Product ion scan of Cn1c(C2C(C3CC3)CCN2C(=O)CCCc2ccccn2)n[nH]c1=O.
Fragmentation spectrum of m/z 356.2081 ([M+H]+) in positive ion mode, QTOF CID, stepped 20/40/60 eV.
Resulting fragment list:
ABUNDANT (> 30 %): m/z 120.082	148.077	356.209
LESS ABUNDANT (5–30 %): m/z 92.050
CCS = 181.1
